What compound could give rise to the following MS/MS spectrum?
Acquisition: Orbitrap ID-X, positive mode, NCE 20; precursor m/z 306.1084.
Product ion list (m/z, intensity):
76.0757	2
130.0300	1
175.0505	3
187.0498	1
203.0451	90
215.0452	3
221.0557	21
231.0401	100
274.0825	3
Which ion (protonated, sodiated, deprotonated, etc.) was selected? [M+H]+. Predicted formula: C14H15N3O5. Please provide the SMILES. O=C(O)c1nn(CC(=O)NCCOC)c(=O)c2ccccc12.
